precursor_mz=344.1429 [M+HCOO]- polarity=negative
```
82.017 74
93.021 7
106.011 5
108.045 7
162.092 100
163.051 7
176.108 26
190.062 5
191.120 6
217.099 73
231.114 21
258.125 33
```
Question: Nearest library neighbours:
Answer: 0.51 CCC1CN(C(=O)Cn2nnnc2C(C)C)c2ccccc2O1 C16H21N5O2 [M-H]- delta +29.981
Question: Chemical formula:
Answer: C14H19F2N3O2
Question: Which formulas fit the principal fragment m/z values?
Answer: 258.125 C14H16N3O2-; 231.114 C13H15N2O2-; 176.108 C11H14NO-; 162.092 C10H12NO-; 82.017 C3H2N2O-
Question: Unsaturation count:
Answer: 6
Question: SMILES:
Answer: c1(OC2CCCC2)cc(CNC(=O)NCC(F)F)ccn1
Question: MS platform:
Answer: Bruker timsTOF Pro 2
Question: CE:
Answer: 40 eV
Question: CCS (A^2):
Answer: 185.2
